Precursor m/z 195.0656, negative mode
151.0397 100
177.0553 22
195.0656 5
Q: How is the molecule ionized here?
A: [M-H]-
Q: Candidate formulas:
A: C5H13ClN4O2 (+0.9 ppm), C8H14F2OS (-2.4 ppm), C11H13FS (+3.5 ppm), C10H12O4 (-3.5 ppm)
Q: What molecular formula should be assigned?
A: C10H12O4
Q: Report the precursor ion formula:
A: C10H11O4-
Q: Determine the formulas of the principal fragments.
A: 177.0553 C10H9O3-, 151.0397 C8H7O3-
Q: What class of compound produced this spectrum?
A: Carbonyl compounds
Q: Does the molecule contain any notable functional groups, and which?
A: ketone, phenol, alcohol, benzene ring
Q: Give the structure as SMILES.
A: CC(O)CC(=O)c1cc(O)ccc1O
Q: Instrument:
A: Orbitrap ID-X
Q: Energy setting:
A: NCE 20
